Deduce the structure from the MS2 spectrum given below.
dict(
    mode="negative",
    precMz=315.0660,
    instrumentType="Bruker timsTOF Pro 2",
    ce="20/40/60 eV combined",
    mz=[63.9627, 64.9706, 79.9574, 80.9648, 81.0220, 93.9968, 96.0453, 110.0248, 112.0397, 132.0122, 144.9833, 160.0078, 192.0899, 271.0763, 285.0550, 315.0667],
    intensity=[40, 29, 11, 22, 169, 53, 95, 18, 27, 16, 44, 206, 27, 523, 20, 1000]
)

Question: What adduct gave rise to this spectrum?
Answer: [M-H]-
Question: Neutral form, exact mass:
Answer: 316.0729
Question: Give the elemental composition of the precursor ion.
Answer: C12H15N2O6S-
Question: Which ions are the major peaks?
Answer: 271.0763 C11H15N2O4S-; 160.0078 C5H6NO3S-; 96.0453 C5H6NO-; 93.9968 CH4NO2S-; 81.0220 C4H3NO-
Question: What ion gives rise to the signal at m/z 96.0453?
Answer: C5H6NO-
Question: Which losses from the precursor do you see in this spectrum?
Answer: CO2 (carbon dioxide) to 271.0763
Question: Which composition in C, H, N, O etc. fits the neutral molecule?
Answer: C12H16N2O6S
Question: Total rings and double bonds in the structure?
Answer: 6
Question: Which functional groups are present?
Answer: carboxylic acid, amide, sulfonamide, pyrrolidine, furan
Question: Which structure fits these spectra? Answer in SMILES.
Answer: CNS(=O)(=O)c1ccc(C(=O)N2CCC(C)(C(=O)O)C2)o1
Question: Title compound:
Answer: 3-methyl-1-[5-(methylsulfamoyl)furan-2-carbonyl]pyrrolidine-3-carboxylic acid
